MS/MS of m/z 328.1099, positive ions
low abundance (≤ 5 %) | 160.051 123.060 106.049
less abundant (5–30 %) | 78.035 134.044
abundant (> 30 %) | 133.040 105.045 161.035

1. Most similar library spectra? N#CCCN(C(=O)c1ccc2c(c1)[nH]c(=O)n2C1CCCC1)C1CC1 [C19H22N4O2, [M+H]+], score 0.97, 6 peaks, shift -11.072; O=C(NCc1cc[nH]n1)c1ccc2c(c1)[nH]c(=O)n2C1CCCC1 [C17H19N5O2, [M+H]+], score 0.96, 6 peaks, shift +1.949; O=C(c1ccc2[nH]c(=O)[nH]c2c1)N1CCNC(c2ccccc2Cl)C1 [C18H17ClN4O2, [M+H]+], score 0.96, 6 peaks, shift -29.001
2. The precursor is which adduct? [M+H]+
3. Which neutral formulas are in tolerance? C9H16ClF2N7O2 (+1.3 ppm), C17H14FN3O3 (+2.2 ppm), C9H18FN5O5S (+4.1 ppm), C25H13N (-6.7 ppm), C15H13F4N3O (+9.6 ppm); 59 CHNOPSFCl formulas within 10 ppm
4. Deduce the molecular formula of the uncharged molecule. C17H14FN3O3
5. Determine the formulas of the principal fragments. 161.035 C8H5N2O2+; 160.051 C8H6N3O+; 133.040 C7H5N2O+; 123.060 C8H8F+
6. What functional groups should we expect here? amide, benzene ring, imidazole, aryl fluoride
7. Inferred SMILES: O=C(c1ccc2[nH]c(=O)[nH]c2c1)N1CCOc2cccc(F)c2C1
8. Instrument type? Bruker timsTOF Pro 2
9. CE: 60 eV
10. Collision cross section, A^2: 173.9
